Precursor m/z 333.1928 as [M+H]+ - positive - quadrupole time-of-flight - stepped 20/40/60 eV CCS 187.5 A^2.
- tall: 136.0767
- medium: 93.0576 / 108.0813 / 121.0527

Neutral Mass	332.1848
Precursor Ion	C17H25N4O3+
Fragments	136.0767 C8H10NO+; 108.0813 C7H10N+; 93.0576 C6H7N+
Formula	C17H24N4O3
Smiles	N(CC1CC(c2nc(C)no2)CC1O)C(=O)c1ccn(C)c1CC
